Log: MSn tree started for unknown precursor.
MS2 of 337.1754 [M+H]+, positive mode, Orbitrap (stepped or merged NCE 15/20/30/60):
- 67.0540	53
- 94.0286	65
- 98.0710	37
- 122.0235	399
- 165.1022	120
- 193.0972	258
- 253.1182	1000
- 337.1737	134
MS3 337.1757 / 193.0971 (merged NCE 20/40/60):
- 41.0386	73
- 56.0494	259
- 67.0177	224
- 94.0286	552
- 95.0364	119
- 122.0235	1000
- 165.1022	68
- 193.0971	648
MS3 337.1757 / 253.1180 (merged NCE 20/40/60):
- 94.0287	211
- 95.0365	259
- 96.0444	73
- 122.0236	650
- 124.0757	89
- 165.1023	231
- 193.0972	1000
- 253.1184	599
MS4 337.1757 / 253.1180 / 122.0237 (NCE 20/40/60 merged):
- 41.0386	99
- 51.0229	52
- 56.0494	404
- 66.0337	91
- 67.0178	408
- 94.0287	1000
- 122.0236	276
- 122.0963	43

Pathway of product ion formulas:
C17H25N2O5+, minus C7H12O3 gives C10H13N2O2+
C17H25N2O5+, minus C5H8O gives C12H17N2O4+, minus C6H13NO2 gives C6H4NO2+
formula: C17H24N2O5
smiles: COC(=O)C(NC(=O)c1ccnc(OC2CCOCC2)c1)C(C)C
